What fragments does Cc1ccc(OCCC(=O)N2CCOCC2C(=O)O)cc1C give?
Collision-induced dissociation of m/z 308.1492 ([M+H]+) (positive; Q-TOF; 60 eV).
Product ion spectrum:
n	m/z	Relative intensity
1	68.049	2
2	77.039	36
3	79.054	44
4	84.045	2
5	86.060	53
6	91.055	17
7	103.055	27
8	105.070	100
9	107.085	10
10	108.057	3
11	115.055	3
12	123.081	5
13	130.050	6
14	135.081	7
Ion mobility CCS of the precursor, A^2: 176.7
